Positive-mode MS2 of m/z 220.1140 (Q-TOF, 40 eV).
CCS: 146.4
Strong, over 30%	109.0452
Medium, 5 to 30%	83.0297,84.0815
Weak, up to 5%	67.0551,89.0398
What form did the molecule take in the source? [M+H-CH3OH]+
Formula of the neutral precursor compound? C14H18FNO2
Peaks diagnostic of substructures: 109.0452 = fluorobenzyl
Functional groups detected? amide; methoxy; benzene ring; aryl fluoride
Inferred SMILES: COCC1CCC1NC(=O)Cc1cccc(F)c1
